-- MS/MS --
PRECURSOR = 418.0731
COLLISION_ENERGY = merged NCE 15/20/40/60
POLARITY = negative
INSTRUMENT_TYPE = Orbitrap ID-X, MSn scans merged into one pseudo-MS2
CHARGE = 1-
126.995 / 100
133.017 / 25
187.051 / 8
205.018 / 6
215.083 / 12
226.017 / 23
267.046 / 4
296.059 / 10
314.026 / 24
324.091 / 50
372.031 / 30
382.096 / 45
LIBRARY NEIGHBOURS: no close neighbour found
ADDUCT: [M+Cl]-
CANDIDATE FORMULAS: C20H18ClN3O3 (+0.1 ppm), C12H20Cl2FN7O2 (-0.7 ppm), C9H24F2N5O3PS2 (+2.8 ppm); 67 CHNOPSFCl formulas within 5 ppm
FORMULA: C20H18ClN3O3
FRAGMENTS: 382.096 C20H17ClN3O3-, 324.091 C18H15ClN3O-, 126.995 C6H4ClO-
SMILES: CCOc1ccc(-c2cccc(NC(=O)COc3ccc(Cl)cc3)c2)nn1
